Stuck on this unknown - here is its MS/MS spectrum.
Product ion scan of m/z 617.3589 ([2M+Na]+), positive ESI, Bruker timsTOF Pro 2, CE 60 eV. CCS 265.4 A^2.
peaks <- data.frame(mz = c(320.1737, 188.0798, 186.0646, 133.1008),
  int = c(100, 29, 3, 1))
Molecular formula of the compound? C18H23N3O. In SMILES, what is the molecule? Cc1ccc(C(C)N(C)C(=O)c2cc3n(n2)CCC3)c(C)c1.
